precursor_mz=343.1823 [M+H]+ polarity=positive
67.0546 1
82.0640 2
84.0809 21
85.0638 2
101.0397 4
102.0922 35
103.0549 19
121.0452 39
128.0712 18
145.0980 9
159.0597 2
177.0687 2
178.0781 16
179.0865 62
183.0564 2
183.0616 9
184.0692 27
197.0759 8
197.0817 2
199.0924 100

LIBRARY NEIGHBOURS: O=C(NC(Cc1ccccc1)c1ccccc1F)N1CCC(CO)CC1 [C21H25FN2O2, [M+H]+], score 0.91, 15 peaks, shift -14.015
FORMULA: C20H23FN2O2
GROUPS: alcohol, urea, benzene ring, pyrrolidine, aryl fluoride
SMILES: Fc1ccccc1C(Cc1ccccc1)NC(=O)N1CCC(CO)C1
NAME: N-[1-(2-fluorophenyl)-2-phenylethyl]-3-(hydroxymethyl)pyrrolidine-1-carboxamide
INSTRUMENT: Bruker timsTOF Pro 2
COLLISION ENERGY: 40 eV
CCS: 180.5
